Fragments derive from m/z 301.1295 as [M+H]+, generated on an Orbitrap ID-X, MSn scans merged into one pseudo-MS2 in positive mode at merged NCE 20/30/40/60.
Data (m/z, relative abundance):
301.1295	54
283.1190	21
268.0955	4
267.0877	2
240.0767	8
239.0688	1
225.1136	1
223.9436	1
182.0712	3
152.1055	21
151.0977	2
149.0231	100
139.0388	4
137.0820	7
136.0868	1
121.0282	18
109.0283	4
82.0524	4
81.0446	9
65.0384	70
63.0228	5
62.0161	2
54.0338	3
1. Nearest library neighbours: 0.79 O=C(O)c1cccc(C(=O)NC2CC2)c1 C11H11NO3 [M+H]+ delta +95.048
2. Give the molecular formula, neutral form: C15H16N4O3
3. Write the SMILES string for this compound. CN(C)c1nccc(CNC(=O)c2ccc3c(c2)OCO3)n1
